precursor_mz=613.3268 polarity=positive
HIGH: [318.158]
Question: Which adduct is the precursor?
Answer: [2M+Na]+
Question: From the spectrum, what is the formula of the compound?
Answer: C18H21N3O
Question: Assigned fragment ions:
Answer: 318.158 C18H21N3NaO+
Question: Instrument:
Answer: Bruker timsTOF Pro 2
Question: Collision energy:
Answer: 40 eV
Question: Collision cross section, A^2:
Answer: 249.8
